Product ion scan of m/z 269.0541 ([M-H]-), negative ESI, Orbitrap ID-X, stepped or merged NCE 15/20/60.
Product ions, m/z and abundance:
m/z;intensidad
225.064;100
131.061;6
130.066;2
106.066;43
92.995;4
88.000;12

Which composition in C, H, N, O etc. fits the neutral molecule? C12H9F3N2O2
Annotated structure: Cc1cccc(-n2ncc(C(=O)O)c2C(F)(F)F)c1
